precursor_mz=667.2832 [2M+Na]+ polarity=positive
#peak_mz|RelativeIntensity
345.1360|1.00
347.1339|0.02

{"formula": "C15H22N4O2S", "instrument": "Bruker timsTOF Pro 2", "collision_energy": "20 eV", "ccs": "253.3"}
